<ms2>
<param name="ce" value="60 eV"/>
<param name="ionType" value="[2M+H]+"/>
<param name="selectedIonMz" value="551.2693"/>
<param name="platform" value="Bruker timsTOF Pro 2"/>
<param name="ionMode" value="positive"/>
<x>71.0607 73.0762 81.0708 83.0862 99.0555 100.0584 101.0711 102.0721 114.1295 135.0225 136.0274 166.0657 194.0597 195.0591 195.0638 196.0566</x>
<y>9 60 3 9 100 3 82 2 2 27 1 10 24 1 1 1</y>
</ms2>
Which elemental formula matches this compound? C11H21N3O3S. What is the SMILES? CN(C1CCCCC1)S(=O)(=O)N1CCNC(=O)C1.
